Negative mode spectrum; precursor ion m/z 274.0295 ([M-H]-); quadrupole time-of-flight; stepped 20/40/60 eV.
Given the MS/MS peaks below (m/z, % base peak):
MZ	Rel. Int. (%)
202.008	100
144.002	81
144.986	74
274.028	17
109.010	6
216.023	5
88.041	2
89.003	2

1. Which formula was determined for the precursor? C11H10ClFNO4-
2. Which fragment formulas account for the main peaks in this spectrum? 216.023 C9H8ClFNO2-, 202.008 C8H6ClFNO2-, 144.986 C6H3ClFO-, 109.010 C6H2FO-
3. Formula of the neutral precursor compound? C11H11ClFNO4
4. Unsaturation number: 6
5. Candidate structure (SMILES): O=C(O)CCNC(=O)COc1ccc(F)c(Cl)c1
6. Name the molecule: 3-[2-(3-chloro-4-fluorophenoxy)acetamido]propanoic acid
